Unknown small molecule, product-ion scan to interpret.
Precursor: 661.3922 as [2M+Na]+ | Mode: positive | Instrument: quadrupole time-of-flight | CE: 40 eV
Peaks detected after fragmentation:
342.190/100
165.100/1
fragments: 342.190 C16H25N5NaO2+
formula: C16H25N5O2
rdbe: 7
smiles: CC(=O)NC1CCCN(C(=O)NCc2cccnc2N(C)C)C1
